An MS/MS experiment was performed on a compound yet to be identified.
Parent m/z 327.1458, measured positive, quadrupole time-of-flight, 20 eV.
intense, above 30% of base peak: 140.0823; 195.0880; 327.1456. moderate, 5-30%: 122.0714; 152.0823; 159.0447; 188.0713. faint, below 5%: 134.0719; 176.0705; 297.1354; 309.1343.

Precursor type [M+H]+; M(neutral) = 327.1458 - 1.0073 = 326.1385 Da.
Considering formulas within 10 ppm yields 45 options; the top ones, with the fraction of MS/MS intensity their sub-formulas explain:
C10H18N10OS -0.2 ppm, 100%
C14H19FN4O4 -1.6 ppm, 100%
C17H18N4O3 +1.9 ppm, 100%
Rather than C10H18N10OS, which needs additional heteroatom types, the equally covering C17H18N4O3 is selected (+1.9 ppm, RDBE 11).
Interpretation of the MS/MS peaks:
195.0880 C8H11N4O2+, loss of C9H8O
188.0713 C11H10NO2+, loss of C6H9N3O
159.0447 C10H7O2+, loss of C7H12N4O
152.0823 C7H10N3O+, loss of C10H9NO2
140.0823 C6H10N3O+, loss of C11H9NO2
122.0714 C6H8N3+, loss of C11H11NO3
Thus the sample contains rac-3-methyl-N-{[(2R,3R)-2-(1H-1,2,4-triazol-5-yl)oxolan-3-yl]methyl}-1-benzofuran-2-carboxamide (C17H18N4O3), drawn as Cc1c(C(=O)NCC2CCOC2c2ncn[nH]2)oc2ccccc12.
